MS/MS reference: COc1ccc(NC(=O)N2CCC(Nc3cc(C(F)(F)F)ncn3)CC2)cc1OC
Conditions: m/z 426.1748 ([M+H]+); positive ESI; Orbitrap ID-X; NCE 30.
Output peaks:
m/z	rel. int.
273.0959	100
247.1165	7
190.0220	4
180.0655	5
164.0429	11
110.0599	5
84.0805	19
67.0541	4
